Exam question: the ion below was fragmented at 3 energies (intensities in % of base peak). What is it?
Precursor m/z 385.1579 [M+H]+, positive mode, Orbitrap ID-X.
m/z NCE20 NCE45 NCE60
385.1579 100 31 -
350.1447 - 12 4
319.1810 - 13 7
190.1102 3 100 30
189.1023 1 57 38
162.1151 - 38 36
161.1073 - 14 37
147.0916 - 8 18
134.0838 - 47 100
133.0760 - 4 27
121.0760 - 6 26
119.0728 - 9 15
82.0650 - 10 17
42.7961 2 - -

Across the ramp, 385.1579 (C21H25N2O3S+) is the base peak at the low end and 134.0838 (C8H10N2+) at the high end.
fragments: 190.1102 C11H14N2O+, 189.1023 C11H13N2O+, 162.1151 C10H14N2+, 161.1073 C10H13N2+, 147.0916 C9H11N2+, 134.0838 C8H10N2+, 133.0760 C8H9N2+, 121.0760 C7H9N2+
formula: C21H24N2O3S
smiles: O=C1CCCCN1c1cccc(NS(=O)(=O)c2ccc3c(c2)CCCC3)c1
